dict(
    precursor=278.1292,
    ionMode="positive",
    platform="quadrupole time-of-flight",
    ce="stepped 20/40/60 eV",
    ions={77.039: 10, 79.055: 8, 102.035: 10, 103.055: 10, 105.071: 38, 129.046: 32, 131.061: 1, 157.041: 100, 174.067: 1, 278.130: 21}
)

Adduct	[M+H]+
Formula	C17H15N3O
Smiles	O=C(NCCc1ccccc1)c1ccc2nccnc2c1
